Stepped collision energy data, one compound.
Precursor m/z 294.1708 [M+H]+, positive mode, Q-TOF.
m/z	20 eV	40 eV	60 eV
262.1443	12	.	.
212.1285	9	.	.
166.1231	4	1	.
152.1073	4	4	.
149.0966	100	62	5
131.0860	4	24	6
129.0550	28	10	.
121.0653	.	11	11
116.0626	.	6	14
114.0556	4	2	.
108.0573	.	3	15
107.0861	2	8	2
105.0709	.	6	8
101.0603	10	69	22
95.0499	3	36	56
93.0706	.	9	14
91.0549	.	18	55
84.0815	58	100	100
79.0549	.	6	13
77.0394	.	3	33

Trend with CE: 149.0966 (C10H13O+) dominant early, 84.0815 (C5H10N+) dominant late.
{"fragments": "262.1443 C15H20NO3+; 149.0966 C10H13O+; 131.0860 C10H11+; 129.0550 C6H9O3+; 121.0653 C8H9O+; 116.0626 C9H8+; 108.0573 C7H8O+; 101.0603 C5H9O2+", "formula": "C16H23NO4", "smiles": "COC(=O)CCCC(=O)N1CCCCC1c1ccc(C)o1", "name": "methyl 5-[2-(5-methylfuran-2-yl)piperidin-1-yl]-5-oxopentanoate"}
